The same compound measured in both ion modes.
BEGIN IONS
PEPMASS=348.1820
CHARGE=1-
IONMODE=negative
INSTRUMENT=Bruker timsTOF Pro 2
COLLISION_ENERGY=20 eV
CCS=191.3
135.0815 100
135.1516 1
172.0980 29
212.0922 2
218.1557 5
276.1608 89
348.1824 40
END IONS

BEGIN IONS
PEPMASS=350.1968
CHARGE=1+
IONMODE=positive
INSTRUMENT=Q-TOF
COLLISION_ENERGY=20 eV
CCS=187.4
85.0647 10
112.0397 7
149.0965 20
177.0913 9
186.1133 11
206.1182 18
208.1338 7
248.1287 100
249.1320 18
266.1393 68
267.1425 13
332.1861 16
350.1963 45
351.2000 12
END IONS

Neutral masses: 349.1893 from 348.1820 as [M-H]-, 349.1895 from 350.1968 as [M+H]+.
FORMULA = C19H27NO5
FRAGMENTS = from the [M+H]+ precursor, 332.1861 C19H26NO4+, 266.1393 C14H20NO4+, 248.1287 C14H18NO3+, 206.1182 C12H16NO2+, 149.0965 C10H13O+
SMILES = c1c(C)cc(C)c(OCC(=O)N(CCC(=O)O)C2CCOCC2)c1C
